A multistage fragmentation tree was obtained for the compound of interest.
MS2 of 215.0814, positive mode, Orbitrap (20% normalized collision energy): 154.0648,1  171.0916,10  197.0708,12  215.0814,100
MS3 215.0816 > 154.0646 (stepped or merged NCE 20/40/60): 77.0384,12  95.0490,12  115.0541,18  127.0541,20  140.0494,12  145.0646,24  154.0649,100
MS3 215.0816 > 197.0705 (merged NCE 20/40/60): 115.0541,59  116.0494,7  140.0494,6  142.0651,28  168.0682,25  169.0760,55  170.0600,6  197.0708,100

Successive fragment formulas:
C12H11N2O2+ -(CH3NO2)-> C11H8N+
C12H11N2O2+ -(H2O)-> C12H9N2O+
{"adduct": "[M+H]+", "formula": "C12H10N2O2", "smiles": "c1cccc(-c2nccc(C(=O)O)c2N)c1"}
